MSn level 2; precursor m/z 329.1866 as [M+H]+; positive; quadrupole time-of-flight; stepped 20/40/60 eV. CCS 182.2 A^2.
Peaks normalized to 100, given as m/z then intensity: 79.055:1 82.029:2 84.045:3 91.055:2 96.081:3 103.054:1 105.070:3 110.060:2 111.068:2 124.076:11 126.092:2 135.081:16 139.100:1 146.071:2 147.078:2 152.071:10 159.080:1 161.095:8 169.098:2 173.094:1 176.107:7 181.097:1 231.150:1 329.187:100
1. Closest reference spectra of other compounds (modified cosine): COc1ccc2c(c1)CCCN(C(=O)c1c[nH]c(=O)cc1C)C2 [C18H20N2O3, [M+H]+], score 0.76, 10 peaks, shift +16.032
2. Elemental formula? C19H24N2O3
3. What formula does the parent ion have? C19H25N2O3+
4. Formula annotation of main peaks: 176.107 C11H14NO+, 161.095 C11H13O+, 152.071 C8H10NO2+, 135.081 C9H11O+, 124.076 C7H10NO+
5. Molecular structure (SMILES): O=C(c1oc(C(C)C)nc1C)N1CCCc2cc(OC)ccc2C1
